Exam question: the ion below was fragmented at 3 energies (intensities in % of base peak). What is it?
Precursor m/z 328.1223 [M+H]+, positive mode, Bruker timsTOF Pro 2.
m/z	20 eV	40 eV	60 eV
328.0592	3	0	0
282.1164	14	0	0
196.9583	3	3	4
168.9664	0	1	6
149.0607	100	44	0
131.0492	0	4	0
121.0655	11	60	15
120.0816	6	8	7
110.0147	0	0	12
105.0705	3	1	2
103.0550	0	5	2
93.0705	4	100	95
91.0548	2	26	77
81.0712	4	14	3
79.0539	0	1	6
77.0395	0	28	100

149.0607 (C9H9O2+) rules the low-energy spectrum, and 77.0395 (C6H5+) rules the high-energy one.
Key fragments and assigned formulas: 282.1164 C14H20NO3S+, 149.0607 C9H9O2+, 121.0655 C8H9O+, 93.0705 C7H9+, 91.0548 C7H7+, 81.0712 C6H9+, 77.0395 C6H5+. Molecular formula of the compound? C15H21NO5S. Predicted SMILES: Cc1cccc(C(NS(=O)(=O)CC2CCCCO2)C(=O)O)c1.
